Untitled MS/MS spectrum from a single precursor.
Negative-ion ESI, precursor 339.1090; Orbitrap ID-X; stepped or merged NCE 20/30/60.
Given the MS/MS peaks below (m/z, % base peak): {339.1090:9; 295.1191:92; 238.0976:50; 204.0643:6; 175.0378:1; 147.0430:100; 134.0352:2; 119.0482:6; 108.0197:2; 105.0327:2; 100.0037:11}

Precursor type [M-H]-; M(neutral) = 339.1090 + 1.0073 = 340.1163 Da.
Got 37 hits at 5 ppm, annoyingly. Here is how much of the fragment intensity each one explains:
C17H16N4O4 -2.6 ppm, 100%
C9H18ClFN8O3 -3.4 ppm, 99%
C10H22ClN6O3P -4.9 ppm, 99%
C17H16N4O4 is favoured by the fragmentation data (-2.6 ppm; RDBE 12).
So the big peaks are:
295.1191 C16H15N4O2-, loss of carbon dioxide (CO2)
238.0976 C14H12N3O-, loss of C3H3NO3
204.0643 C9H8N4O2-, loss of C8H7O2
147.0430 C7H5N3O-, loss of C10H10NO3
119.0482 C6H5N3-, loss of C11H10NO4
100.0037 C3H2NO3-, loss of C14H13N3O
The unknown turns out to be Enarodustat; its formula is C17H16N4O4 and its SMILES is O=C(O)CNC(=O)c1c(=O)cc(CCc2ccccc2)n2[nH]cnc12.
